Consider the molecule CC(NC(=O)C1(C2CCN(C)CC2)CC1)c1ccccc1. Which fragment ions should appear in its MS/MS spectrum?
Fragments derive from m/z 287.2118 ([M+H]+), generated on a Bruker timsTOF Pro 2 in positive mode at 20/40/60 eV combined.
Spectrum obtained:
**big peaks (> 30 %)** 105.071 166.123 287.212
**mid-size peaks (5–30 %)** 77.040 79.055 96.082 109.066
**small peaks (≤ 5 %)** 81.071 103.055 122.097
